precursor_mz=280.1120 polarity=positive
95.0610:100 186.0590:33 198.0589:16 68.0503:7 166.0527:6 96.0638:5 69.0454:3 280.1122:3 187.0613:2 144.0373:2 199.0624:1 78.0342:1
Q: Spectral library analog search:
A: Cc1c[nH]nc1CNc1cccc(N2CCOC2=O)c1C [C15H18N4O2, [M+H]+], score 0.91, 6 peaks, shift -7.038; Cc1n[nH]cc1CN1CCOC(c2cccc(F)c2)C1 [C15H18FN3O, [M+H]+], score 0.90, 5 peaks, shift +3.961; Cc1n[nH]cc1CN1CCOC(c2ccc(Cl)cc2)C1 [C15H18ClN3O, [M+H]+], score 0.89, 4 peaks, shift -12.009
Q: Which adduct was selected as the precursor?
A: [M+H]+
Q: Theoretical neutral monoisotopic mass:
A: 279.1044
Q: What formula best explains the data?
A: C11H11F2N7
Q: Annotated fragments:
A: 198.0589 C7H6F2N5+, 186.0590 C6H6F2N5+, 166.0527 C6H5FN5+, 95.0610 C5H7N2+, 69.0454 C3H5N2+
Q: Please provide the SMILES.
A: n12ncnc1nc(C(F)F)cc2NCCc1cc[nH]n1
Q: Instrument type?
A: Bruker timsTOF Pro 2
Q: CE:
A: 40 eV
Q: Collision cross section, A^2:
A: 162.0
